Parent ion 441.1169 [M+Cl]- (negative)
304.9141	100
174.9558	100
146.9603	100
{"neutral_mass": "406.1475", "formula": "C17H26O11", "precursor_ion": "C17H26ClO11-", "instrument": "Orbitrap ID-X", "collision_energy": "merged NCE 20/30/60"}
